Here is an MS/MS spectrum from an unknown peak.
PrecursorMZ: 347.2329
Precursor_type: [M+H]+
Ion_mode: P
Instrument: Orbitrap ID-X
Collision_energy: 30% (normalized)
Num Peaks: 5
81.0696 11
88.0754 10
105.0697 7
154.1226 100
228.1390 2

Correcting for [M+H]+, the parent compound comes out at 347.2329 - 1.0073 = 346.2256 Da.
Neutral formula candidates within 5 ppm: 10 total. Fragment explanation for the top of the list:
C20H30N2O3 -0.1 ppm, 100%
C14H31N6O2P +2.9 ppm, 100%
C13H27FN8O2 +4.4 ppm, 100%
Candidate C20H30N2O3 preferred (-0.1 ppm, RDBE 7); candidates such as C14H31N6O2P achieve the same coverage only with more heteroatom kinds.
Taking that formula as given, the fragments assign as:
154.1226 C9H16NO+, loss of C11H15NO2
105.0697 C8H9+, loss of C12H22N2O3
88.0754 C4H10NO+, loss of C16H21NO2
81.0696 C6H9+, loss of C14H22N2O3
It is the C20H30N2O3 compound drawn as COCc1cccc(CNC(=O)CC2(N3CCOCC3)CCCC2)c1.
